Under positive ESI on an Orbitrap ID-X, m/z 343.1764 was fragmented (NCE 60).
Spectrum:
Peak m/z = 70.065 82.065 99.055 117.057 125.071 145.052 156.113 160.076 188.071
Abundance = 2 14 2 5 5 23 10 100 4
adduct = [M+H]+
formula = C18H22N4O3
smiles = COc1ccc2[nH]cc(CC(=O)N3CCC4C(C3)NC(=O)N4C)c2c1
